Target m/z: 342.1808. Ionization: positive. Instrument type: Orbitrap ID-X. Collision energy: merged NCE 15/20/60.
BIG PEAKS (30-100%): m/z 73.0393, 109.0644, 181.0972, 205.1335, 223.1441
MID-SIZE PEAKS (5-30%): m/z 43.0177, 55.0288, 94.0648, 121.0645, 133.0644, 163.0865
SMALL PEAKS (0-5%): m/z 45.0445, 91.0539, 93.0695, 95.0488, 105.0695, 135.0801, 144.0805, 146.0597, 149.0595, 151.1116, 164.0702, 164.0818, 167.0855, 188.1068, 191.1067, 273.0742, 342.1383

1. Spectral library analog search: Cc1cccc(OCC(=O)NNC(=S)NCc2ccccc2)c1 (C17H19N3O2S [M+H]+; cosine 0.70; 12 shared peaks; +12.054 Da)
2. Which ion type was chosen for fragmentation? [M+H]+
3. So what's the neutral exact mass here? 341.1739
4. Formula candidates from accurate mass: C17H25F2N3S (-0.6 ppm), C11H27N5O5S (+0.7 ppm), C19H23N3O3 (-1.2 ppm), C14H26F3N3OS (-3.9 ppm); 20 CHNOPSFCl formulas within 5 ppm
5. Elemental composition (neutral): C19H23N3O3
6. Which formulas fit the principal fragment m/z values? 223.1441 C12H19N2O2+, 205.1335 C12H17N2O+, 181.0972 C9H13N2O2+, 109.0644 C7H9O+, 94.0648 C6H8N+, 73.0393 C2H5N2O+, 55.0288 C2H3N2+, 43.0177 C2H3O+
7. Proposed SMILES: Cc1ccc(C(C)C)c(OCC(=O)NNC(=O)Nc2ccccc2)c1
